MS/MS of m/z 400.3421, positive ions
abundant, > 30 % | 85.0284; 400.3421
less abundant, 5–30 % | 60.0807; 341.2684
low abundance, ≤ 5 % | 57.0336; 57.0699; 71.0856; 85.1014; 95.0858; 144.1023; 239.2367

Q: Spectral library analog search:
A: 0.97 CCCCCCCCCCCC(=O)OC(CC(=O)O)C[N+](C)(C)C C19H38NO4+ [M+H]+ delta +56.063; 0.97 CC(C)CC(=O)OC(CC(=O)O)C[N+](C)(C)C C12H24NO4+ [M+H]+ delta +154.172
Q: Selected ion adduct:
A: [M]+
Q: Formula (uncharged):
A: C23H46NO4+
Q: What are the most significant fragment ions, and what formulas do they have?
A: 341.2684 C20H37O4+, 85.0284 C4H5O2+, 60.0807 C3H10N+, 57.0336 C3H5O+
Q: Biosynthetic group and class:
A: Fatty acids / Fatty esters
Q: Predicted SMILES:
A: O(C(=O)CCCCCCCCCCCCCCC)C(CC(=O)O)C[N+](C)(C)C
Q: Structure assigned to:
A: Palmitoylcarnitine
Q: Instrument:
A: Orbitrap ID-X
Q: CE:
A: merged NCE 20/45/60
